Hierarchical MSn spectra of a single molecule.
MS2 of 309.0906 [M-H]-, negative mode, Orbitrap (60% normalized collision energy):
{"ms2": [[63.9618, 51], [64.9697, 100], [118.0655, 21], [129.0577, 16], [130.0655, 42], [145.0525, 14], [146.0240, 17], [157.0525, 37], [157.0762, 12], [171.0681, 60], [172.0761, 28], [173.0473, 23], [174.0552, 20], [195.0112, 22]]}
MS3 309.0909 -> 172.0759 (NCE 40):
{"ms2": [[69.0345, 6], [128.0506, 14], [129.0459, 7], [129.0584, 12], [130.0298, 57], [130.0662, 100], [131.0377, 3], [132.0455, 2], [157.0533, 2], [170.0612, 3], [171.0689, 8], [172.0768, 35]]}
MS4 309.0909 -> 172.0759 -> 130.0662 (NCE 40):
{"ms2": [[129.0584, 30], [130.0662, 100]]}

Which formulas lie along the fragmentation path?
C14H17N2O4S- -(C3H7NO3S)-> C11H10NO- -(C2H2O)-> C9H8N-
formula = C14H18N2O4S
name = 4-(3,5-DIMETHYL-1,2-OXAZOL-4-YL)-N-(2-METHOXYETHYL)BENZENE-1-SULFONAMIDE
smiles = COCCNS(=O)(=O)c1ccc(-c2c(C)noc2C)cc1
